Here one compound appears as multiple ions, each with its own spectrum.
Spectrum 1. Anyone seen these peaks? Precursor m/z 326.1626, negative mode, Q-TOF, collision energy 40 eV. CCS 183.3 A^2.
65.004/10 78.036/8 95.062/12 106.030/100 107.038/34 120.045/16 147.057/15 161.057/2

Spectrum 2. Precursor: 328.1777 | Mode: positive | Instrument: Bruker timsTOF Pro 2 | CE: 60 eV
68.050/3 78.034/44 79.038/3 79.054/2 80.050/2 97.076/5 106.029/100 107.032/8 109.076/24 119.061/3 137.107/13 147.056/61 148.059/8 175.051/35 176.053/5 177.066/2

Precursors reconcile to 327.1699 from 326.1626 as [M-H]-, 327.1704 from 328.1777 as [M+H]+.
formula: C17H21N5O2
fragments: from the [M+H]+ precursor, 175.051 C9H7N2O2+, 147.056 C8H7N2O+, 137.107 C8H13N2+, 109.076 C6H9N2+, 78.034 C5H4N+
smiles: c1c(C)nc2onc(C)c2c1C(=O)NCCCn1nc(C)cc1C
